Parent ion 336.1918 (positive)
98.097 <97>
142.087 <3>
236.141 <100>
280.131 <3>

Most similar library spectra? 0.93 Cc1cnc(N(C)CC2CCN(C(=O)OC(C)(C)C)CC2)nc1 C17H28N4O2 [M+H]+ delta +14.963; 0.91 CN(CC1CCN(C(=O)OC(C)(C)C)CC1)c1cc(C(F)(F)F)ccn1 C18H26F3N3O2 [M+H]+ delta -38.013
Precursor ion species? [M+H]+
Mass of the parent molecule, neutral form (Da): 335.1845
Formulas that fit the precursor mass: C17H25N3O4 (+0.1 ppm), C17H31ClFNS (-1.4 ppm), C12H25F4N3O3 (+3.9 ppm), C18H26FN3S (+4.1 ppm); 14 CHNOPSFCl formulas within 5 ppm
Give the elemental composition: C17H25N3O4
Annotated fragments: 142.087 C7H12NO2+; 98.097 C6H12N+
RDBE: 7
Does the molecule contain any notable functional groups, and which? amide; carbamate; pyridine; piperidine
Molecular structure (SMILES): c1cnc(OCC2CCCN(C(=O)OC(C)(C)C)C2)cc1C(N)=O
Instrument: Orbitrap ID-X
Which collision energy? 20% (normalized)
